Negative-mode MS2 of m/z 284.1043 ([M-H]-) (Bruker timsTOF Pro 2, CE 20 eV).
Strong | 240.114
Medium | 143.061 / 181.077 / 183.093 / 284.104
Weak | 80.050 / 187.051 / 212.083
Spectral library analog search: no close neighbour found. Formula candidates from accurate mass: C7H17ClFN7O2 (-0.2 ppm), C15H15N3O3 (+0.8 ppm), C8H15N9OS (-1.6 ppm), C8H21ClN5O2P (-2.0 ppm); 29 CHNOPSFCl formulas within 10 ppm. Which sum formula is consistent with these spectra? C15H15N3O3. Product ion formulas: 240.114 C14H14N3O-; 143.061 C9H7N2-. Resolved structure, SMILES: O=C(O)CN(C(=O)c1cc(-c2ccccc2)[nH]n1)C1CC1.
